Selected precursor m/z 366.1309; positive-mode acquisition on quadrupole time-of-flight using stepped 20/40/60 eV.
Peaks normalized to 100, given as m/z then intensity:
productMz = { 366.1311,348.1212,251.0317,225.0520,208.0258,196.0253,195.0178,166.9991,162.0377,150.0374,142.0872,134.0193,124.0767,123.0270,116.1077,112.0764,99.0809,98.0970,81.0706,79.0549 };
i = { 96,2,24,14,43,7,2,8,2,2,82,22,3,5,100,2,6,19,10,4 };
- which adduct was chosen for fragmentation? [M+H]+
- What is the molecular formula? C17H23N3O2S2
- Structure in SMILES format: Cc1nc(-c2ccc(CCNC(=O)N3CCC(CO)CC3)s2)cs1
